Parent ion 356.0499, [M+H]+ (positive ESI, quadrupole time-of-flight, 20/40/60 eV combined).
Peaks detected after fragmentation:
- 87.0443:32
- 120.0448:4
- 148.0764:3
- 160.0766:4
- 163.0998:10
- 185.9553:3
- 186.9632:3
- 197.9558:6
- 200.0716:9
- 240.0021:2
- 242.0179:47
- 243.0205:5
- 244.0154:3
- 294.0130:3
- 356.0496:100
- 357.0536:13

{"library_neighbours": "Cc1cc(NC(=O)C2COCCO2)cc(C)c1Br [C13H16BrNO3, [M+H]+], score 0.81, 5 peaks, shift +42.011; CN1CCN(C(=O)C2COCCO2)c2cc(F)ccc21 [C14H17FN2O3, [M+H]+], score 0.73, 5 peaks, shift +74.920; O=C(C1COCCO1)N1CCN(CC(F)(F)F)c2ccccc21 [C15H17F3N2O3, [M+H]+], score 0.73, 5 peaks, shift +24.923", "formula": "C15H18BrNO4", "precursor_ion": "C15H19BrNO4+", "smiles": "CC1(C)CN(C(=O)C2COCCO2)c2ccc(Br)cc2O1", "name": "7-bromo-4-(1,4-dioxane-2-carbonyl)-2,2-dimethyl-3,4-dihydro-2H-1,4-benzoxazine"}
